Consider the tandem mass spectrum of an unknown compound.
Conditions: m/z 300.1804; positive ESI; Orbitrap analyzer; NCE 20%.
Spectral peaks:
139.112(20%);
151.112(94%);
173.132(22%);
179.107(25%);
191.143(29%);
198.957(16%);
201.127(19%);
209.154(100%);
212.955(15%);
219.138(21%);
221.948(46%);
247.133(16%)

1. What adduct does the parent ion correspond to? [M+NH4]+
2. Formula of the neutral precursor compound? C15H22O5
3. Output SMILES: CC1CCC2C(C)C(=O)OC3OC4(C)CCC1C32OO4
4. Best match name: artemisinin
